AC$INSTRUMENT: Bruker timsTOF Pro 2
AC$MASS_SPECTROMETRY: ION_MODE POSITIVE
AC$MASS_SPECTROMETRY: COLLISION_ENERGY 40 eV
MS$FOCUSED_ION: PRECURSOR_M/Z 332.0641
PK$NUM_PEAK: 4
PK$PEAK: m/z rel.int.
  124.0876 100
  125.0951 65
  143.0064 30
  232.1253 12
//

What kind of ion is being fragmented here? [M+H]+. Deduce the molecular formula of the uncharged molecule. C13H15ClFN3O2S. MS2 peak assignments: 143.0064 C7H5ClF+. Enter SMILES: CCc1nnc(CS(=O)(=O)Cc2ccc(F)cc2Cl)n1C.
